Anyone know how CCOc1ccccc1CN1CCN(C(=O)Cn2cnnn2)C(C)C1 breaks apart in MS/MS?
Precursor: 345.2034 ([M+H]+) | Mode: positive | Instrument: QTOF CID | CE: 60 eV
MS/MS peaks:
tall (>30%): 91.055 | medium (5-30%): 77.039, 79.055, 107.050, 115.055 | short (<5%): 65.039, 105.070, 107.086, 117.070, 135.081
